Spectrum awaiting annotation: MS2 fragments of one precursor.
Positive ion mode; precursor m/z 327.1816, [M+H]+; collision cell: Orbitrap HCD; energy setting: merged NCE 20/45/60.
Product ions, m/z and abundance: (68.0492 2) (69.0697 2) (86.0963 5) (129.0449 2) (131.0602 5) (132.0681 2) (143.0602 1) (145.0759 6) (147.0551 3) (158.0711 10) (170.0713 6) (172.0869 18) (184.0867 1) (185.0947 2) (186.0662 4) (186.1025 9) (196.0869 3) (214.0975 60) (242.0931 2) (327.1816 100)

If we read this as [M+H]+, the neutral should be 327.1816 - 1.0073 = 326.1743 Da.
18 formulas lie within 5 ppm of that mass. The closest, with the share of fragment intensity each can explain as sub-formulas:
C18H22N4O2 +0.1 ppm, 99%
C9H24FN8O2P -0.2 ppm, 79%
C10H24ClFN8O -0.7 ppm, 52%
C13H23ClN8 +2.8 ppm, 60%
C11H19FN10O +4.9 ppm, 91%
Fragment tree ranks C18H22N4O2 first (+0.1 ppm, RDBE 10).
Formulas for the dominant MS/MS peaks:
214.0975 C12H12N3O+, loss of C6H11NO
186.1025 C11H12N3+, loss of C7H11NO2
172.0869 C10H10N3+, loss of C8H13NO2
170.0713 C10H8N3+, loss of C8H15NO2
158.0711 C9H8N3+, loss of C9H15NO2
131.0602 C8H7N2+, loss of C10H16N2O2
86.0963 C5H12N+, loss of C13H11N3O2
Structure: O=C(C1CN(c2cnc3ccccc3n2)CCO1)N1CCCCC1 (C18H22N4O2).
